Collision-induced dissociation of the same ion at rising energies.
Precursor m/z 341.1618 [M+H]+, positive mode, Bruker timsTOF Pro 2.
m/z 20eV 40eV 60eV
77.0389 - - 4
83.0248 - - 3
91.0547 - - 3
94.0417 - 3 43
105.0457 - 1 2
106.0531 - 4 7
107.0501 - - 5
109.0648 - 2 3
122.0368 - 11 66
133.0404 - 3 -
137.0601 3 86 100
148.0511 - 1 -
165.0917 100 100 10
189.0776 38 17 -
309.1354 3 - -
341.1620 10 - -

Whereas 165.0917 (C10H13O2+) is the most intense fragment under gentle conditions, 137.0601 (C8H9O2+) prevails under harsh ones.
FORMULA	C18H20N4O3
SMILES	CCOc1cc(CNc2cc(-c3nc(C)no3)ccn2)ccc1OC
